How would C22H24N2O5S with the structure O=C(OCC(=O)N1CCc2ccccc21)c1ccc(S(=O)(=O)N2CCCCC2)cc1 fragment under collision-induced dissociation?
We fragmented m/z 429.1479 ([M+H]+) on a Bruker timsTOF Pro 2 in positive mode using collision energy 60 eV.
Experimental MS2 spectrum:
over 30%: 188.1078,105.0339 [C7H5O+]
5 to 30%: 77.0387 [C6H5+],160.1126,132.0480 [C5H10NOS+],132.0815 [C9H10N+]
up to 5%: 252.0689 [C12H14NO3S+],104.0500 [C7H6N+],145.0887,118.0651 [C8H8N+],92.0497 [C6H6N+],69.0700 [C5H9+],84.0808 [C5H10N+],91.0545 [C7H7+],104.0261 [C7H4O+]
Collision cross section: 213.5
